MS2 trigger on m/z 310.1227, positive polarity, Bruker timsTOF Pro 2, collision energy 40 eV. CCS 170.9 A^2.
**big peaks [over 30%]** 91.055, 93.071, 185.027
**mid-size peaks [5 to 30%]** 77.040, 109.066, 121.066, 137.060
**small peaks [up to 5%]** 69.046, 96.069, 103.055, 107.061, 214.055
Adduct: [M+H]+
Formula: C14H19N3O3S
Smiles: COc1ccc(C)cc1S(=O)(=O)NCCCn1ccnc1
Name: N-[3-(1H-imidazol-1-yl)propyl]-2-methoxy-5-methylbenzene-1-sulfonamide
